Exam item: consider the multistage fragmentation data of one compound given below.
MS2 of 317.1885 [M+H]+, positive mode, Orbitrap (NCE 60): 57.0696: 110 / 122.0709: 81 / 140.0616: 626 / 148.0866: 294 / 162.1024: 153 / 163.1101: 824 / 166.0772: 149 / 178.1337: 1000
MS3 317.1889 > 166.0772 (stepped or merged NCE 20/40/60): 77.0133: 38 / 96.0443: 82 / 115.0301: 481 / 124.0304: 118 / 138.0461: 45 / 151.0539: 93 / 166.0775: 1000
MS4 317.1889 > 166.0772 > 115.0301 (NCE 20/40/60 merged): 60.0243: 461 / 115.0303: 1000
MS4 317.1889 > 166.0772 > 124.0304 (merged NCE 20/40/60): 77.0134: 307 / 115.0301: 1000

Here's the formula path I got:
C16H22FN6+ -(C8H13N3)-> C8H9FN3+ -(C3H6)-> C5H3FN3+
{"formula": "C16H21FN6", "smiles": "CC(C)(C)c1ccc(N2CCN(c3ncc(F)cn3)CC2)nn1"}
